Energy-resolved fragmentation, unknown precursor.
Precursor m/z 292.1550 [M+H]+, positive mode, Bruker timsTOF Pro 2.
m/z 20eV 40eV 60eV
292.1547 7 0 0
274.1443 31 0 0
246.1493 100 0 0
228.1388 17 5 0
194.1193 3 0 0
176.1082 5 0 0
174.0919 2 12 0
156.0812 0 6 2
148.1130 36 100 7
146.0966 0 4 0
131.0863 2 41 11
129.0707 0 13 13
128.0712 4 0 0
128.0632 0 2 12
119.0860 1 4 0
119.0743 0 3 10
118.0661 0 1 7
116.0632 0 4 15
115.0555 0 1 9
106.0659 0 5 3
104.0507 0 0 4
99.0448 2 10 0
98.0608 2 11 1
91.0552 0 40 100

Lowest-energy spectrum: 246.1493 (C15H20NO2+) on top. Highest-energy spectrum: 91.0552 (C7H7+) on top.
{"fragments": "274.1443 C16H20NO3+; 246.1493 C15H20NO2+; 228.1388 C15H18NO+; 174.0919 C11H12NO+; 148.1130 C10H14N+; 131.0863 C10H11+; 129.0707 C10H9+; 128.0632 C10H8+", "formula": "C16H21NO4", "smiles": "C1(O)CC(C(=O)NCC(CC)(C(=O)O)c2ccccc2)C1"}
